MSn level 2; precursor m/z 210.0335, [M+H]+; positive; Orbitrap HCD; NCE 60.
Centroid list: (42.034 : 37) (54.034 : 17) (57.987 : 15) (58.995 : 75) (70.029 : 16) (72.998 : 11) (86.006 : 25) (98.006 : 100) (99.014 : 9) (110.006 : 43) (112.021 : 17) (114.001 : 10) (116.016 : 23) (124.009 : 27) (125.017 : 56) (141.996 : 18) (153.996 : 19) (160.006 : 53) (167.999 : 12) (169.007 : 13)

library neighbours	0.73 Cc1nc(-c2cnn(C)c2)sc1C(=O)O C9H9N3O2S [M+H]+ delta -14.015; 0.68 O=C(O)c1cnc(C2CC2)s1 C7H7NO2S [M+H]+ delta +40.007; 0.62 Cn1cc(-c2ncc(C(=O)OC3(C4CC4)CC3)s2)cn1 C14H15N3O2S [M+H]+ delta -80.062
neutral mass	209.0259
formula	C8H7N3O2S
fragments	114.001 C4H4NOS+, 86.006 C3H4NS+
smiles	Cn1cc(-c2ncc(C(=O)O)s2)cn1
